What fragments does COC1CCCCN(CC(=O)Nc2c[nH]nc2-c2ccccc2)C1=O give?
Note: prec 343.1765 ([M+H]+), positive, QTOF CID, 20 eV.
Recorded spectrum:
strong (>30%): 184.098 [C9H14NO3+] 156.103 [C8H14NO2+]
medium (5-30%): 128.109 [C7H14NO+] 98.096 [C6H12N+]
weak (<5%): 184.132 197.129 283.156 [C16H19N4O+]
Collision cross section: 183.6
